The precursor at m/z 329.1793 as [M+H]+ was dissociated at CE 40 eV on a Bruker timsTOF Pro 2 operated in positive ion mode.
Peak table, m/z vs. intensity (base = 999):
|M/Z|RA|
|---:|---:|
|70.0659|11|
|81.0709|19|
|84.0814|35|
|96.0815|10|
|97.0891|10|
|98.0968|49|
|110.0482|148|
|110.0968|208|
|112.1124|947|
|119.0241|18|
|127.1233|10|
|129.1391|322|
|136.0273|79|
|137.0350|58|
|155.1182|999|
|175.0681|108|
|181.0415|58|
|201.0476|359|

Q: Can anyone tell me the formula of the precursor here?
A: C15H23F2N4O2+
Q: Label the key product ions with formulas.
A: 201.0476 C8H7F2N2O2+, 155.1182 C8H15N2O+, 129.1391 C7H17N2+, 112.1124 C7H14N+, 110.0968 C7H12N+
Q: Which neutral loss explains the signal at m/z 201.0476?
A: C7H16N2
Q: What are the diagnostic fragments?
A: 84.0814 = tetrahydropyridinium (piperidine type)
Q: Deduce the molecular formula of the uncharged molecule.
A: C15H22F2N4O2
Q: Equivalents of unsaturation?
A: 6
Q: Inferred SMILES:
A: CN1CCCC(CNC(=O)Nc2cccnc2OCC(F)F)C1
